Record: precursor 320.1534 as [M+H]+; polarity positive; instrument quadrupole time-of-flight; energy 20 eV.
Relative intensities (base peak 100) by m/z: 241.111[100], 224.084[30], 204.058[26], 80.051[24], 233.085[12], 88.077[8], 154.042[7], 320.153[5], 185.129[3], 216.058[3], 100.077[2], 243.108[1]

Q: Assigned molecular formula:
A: C17H22ClN3O
Q: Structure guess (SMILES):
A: C(NCc1cc[nH]c1)C(c1cccc(Cl)c1)N1CCOCC1
